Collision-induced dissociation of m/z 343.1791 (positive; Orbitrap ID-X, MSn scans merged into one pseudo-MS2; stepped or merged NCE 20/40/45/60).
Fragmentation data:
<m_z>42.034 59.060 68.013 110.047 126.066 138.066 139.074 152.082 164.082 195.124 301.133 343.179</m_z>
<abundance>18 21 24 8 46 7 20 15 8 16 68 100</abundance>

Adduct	[M+H]+
Neutral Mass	342.1726
Precursor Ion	C15H27N4O3S+
Fragments	301.133 C12H21N4O3S+, 195.124 C9H15N4O+, 164.082 C8H10N3O+, 152.082 C7H10N3O+, 139.074 C6H9N3O+, 138.066 C6H8N3O+, 110.047 C5H6N2O+, 42.034 C2H4N+
Neutral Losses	C3H6 (propene) to 301.133
Formula	C15H26N4O3S
Rdbe	5
Groups	sulfonamide, piperazine, pyrimidine
Smiles	CCCOc1cc(N2CCN(S(=O)(=O)CCC)CC2)nc(C)n1
